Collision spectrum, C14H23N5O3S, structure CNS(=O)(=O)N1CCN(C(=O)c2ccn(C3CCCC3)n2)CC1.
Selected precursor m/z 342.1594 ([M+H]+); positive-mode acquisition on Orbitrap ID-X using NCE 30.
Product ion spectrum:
m/z=95.0238, RelativeIntensity=12.6, id=C4H3N2O+ / m/z=163.0865, RelativeIntensity=38.1, id=C9H11N2O+ / m/z=181.0972, RelativeIntensity=44.7 / m/z=206.1289, RelativeIntensity=8.1, id=C11H16N3O+ / m/z=249.1713, RelativeIntensity=100.0, id=C13H21N4O+
